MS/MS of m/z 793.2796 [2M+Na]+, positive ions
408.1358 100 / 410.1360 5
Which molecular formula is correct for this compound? C20H23N3O3S. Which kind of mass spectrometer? Bruker timsTOF Pro 2. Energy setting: 20/40/60 eV combined. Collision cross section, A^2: 263.5.
